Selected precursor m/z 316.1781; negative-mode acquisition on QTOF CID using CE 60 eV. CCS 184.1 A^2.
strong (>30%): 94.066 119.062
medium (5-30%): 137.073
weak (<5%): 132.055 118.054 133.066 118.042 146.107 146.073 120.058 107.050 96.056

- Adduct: [M-H]-
- Candidate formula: C16H23N5O2
- Major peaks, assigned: 137.073 C7H9N2O-, 119.062 C7H7N2-, 94.066 C6H8N-
- Assigned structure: Cc1cc(C)c(C(=O)NCC2CC(c3nncn3C)CC2O)[nH]1
